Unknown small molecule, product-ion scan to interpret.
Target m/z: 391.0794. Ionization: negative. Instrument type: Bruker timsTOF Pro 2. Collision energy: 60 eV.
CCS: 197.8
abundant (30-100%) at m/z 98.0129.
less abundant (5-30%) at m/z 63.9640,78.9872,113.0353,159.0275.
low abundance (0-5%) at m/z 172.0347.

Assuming [M-H]-, subtracting the adduct gives 391.0794 + 1.0073 = 392.0867 Da for the neutral.
Even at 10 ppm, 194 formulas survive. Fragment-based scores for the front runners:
C16H14F2N6O2S -0.1 ppm, 100%
C18H20N2O4S2 +0.6 ppm, 100%
C16H22FO6PS +2.0 ppm, 100%
Tie-break: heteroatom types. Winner C18H20N2O4S2 (+0.6 ppm, RDBE 10); runner-up C16H14F2N6O2S needs more element kinds.
Consistent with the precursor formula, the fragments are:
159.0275 C10H7S-, loss of C8H12N2O4S
113.0353 C4H5N2O2-, loss of C14H14O2S2
78.9872 CH3O2S-, loss of C17H16N2O2S
63.9640 O2S-, loss of C18H19N2O2S
Rough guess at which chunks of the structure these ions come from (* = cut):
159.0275 *c1ccc(-c2ccccc2)s1
113.0353 *NC(=O)CN(C)C(*)=O
Here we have N-(1,1-dioxo-1lambda6-thiolan-3-yl)-2-[N-methyl-1-(5-phenylthiophen-2-yl)formamido]acetamide, C18H20N2O4S2, whose SMILES is O=S1(=O)CCC(NC(=O)CN(C)C(=O)c2ccc(-c3ccccc3)s2)C1.
